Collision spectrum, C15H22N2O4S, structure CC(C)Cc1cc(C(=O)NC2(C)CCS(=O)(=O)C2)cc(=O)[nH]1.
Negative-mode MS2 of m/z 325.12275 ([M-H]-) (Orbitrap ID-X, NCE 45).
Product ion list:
# m/z  intensidad  asignación
41.99805  14.3  CNO-
63.96189  100.0  O2S-
64.96970  3.3  HO2S-
78.98532  86.4  CH3O2S-
150.09168  23.8  C9H12NO-
183.01144  3.1
193.09743  12.3  C10H13N2O2-
233.12882  3.2  C13H17N2O2-
245.12878  2.7  C14H17N2O2-
261.16006  2.2  C15H21N2O2-
